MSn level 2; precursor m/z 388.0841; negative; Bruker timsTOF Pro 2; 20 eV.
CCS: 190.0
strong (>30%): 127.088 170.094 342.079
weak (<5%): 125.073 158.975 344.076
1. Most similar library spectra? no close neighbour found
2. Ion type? [M+HCOO]-
3. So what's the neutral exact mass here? 343.0854
4. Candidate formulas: C15H19Cl2N3O2 (+1.4 ppm), C13H15ClFN5O3 (+3.4 ppm), C12H23FNO3PS2 (+5.2 ppm), C14H15F6NS (+8.6 ppm); 89 CHNOPSFCl formulas within 10 ppm
5. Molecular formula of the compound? C15H19Cl2N3O2
6. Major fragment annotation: 342.079 C15H18Cl2N3O2-; 170.094 C7H12N3O2-; 127.088 C6H11N2O-
7. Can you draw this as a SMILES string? CNC(=O)C1CCCN1C(=O)NCCc1cc(Cl)cc(Cl)c1
8. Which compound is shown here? N1-[2-(3,5-dichlorophenyl)ethyl]-N2-methylpyrrolidine-1,2-dicarboxamide
